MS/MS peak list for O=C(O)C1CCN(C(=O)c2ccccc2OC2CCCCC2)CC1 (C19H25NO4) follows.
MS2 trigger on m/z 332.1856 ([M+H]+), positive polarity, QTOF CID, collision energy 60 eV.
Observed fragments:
121.029   100 (C7H5O2+);
93.034   20 (C6H5O+);
112.077   20 (C6H10NO+);
84.081   15 (C5H10N+);
130.087   7 (C6H12NO2+);
94.066   4 (C6H8N+)
